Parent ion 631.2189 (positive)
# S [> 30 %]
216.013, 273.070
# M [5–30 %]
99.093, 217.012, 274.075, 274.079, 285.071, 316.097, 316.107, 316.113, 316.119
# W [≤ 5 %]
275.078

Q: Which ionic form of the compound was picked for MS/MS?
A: [2M+H]+
Q: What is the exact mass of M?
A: 315.1053
Q: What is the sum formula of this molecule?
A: C13H18FN3O3S
Q: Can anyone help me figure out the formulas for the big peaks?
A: 99.093 C5H11N2+
Q: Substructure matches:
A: amide; tertiary amine; sulfonamide; benzene ring; piperazine; aryl fluoride
Q: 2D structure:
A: CNS(=O)(=O)c1ccc(F)c(C(=O)N2CCN(C)CC2)c1
Q: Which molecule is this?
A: 4-fluoro-N-methyl-3-(4-methylpiperazine-1-carbonyl)benzene-1-sulfonamide
Q: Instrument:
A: Bruker timsTOF Pro 2
Q: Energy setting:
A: 60 eV
Q: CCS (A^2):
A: 237.5
